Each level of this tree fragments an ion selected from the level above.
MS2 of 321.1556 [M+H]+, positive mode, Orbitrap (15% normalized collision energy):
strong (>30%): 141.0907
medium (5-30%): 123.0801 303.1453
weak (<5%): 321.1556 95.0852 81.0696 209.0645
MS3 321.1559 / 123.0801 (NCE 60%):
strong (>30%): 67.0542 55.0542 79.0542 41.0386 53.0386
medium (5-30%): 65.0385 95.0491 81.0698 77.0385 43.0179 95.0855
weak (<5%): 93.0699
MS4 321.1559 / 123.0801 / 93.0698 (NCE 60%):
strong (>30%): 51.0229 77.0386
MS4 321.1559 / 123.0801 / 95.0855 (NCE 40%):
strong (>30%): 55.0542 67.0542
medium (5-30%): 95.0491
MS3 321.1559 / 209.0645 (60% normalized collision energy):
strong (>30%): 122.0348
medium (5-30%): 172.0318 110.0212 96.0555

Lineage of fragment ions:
C15H21N4O4+, minus C7H10N4O3 gives C8H11O+, minus CH2O gives C7H9+
C15H21N4O4+, minus C7H10N4O3 gives C8H11O+, minus CO gives C7H11+
- Give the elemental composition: C15H20N4O4
- Structural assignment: c12nc(COC(=O)CCC3CCCCO3)[nH]c(=O)c1cnn2C
